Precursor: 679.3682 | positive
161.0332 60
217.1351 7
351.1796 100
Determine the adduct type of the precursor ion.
[2M+Na]+
Composition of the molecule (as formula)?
C18H24N4O2
Write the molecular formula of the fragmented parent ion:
C36H48N8NaO4+
What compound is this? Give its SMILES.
C1CN(C(=O)NCc2cc(C)on2)CCN1c1cccc(C)c1C
Instrument:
Bruker timsTOF Pro 2
Collision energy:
60 eV
Collision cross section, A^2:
269.0
